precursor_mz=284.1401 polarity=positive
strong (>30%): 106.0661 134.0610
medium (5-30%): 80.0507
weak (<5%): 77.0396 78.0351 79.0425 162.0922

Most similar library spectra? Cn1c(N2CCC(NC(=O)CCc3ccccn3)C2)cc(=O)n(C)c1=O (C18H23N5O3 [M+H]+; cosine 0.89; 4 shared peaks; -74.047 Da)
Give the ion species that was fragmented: [M+H]+
Molecular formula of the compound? C16H17N3O2
Name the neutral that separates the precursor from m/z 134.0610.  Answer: C8H10N2O
IHD? 10
Write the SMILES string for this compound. O=C(NC1CCCOC1c1ccncc1)c1ccccn1
Instrument: Bruker timsTOF Pro 2
Collision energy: 60 eV
Collision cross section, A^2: 166.5
